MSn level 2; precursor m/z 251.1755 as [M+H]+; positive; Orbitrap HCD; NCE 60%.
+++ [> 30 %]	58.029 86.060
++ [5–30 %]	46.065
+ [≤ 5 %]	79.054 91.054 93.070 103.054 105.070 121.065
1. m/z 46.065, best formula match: C2H8N+
2. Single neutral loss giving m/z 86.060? C10H15NO
3. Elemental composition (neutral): C14H22N2O2
4. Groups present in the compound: tertiary amine, carbamate, benzene ring
5. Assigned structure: CCN(C)C(=O)Oc1cccc(C(C)N(C)C)c1
6. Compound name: rivastigmine
